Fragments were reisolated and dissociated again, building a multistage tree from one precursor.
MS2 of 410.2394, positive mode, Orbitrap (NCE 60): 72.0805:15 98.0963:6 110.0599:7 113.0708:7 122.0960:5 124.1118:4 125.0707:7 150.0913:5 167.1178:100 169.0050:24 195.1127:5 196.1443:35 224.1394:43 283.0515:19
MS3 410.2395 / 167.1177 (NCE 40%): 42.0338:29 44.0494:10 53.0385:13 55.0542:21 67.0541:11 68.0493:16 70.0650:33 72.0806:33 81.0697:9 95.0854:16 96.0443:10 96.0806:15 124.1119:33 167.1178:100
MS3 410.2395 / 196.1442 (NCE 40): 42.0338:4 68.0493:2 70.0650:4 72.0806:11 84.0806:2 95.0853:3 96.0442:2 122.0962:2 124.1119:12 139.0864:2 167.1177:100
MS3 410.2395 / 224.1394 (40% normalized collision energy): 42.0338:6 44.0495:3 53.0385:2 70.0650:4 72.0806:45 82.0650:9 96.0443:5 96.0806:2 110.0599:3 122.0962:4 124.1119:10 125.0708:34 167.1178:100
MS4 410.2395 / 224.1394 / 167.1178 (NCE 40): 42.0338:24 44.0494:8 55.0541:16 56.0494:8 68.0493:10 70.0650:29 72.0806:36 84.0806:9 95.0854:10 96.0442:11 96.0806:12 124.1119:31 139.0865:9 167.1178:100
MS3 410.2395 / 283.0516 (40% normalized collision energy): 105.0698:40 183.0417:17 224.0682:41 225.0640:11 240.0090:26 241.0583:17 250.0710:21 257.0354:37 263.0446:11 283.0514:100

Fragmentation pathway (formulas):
C19H32N5O5+, minus C10H17N3O4 gives C9H15N2O+
C19H32N5O5+, minus C9H14N2O4 gives C10H18N3O+
C19H32N5O5+, minus C8H14N2O3 gives C11H18N3O2+, minus C2H3NO gives C9H15N2O+
adduct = [M+H]+
formula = C19H31N5O5
smiles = CCCN1CCC2(CC1)NC(=O)N(CC(=O)N1CCN(C(=O)OCC)CC1)C2=O
